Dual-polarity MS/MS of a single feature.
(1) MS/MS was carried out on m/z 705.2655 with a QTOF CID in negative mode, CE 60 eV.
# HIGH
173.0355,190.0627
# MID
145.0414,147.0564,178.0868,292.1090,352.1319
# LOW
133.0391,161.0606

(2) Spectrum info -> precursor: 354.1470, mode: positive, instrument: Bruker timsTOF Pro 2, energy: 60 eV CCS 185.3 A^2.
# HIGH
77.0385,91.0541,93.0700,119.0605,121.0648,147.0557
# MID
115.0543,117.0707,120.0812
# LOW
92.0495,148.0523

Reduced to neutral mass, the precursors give 353.1364 from 705.2655 as [2M-H]-, 353.1397 from 354.1470 as [M+H]+.
{"formula": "C19H19N3O4", "fragments": "from the [M+H]+ precursor, 147.0557 C8H7N2O+, 119.0605 C7H7N2+, 93.0700 C7H9+, 91.0541 C7H7+, 77.0385 C6H5+", "smiles": "Cc1ccccc1C(CC(=O)O)NC(=O)Cn1c(=O)[nH]c2ccccc21"}
